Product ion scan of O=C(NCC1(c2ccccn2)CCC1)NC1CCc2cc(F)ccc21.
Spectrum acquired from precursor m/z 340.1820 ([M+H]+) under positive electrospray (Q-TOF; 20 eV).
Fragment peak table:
ProductMz: 135.0611 146.0966 163.1237 189.1027 206.1291 340.1822
Abundance: 79 41 249 1000 133 92
ion: [C9H8F+] [C10H12N+] - [C11H13N2O+] [C11H16N3O+] [C20H23FN3O+]
CCS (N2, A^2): 180.8
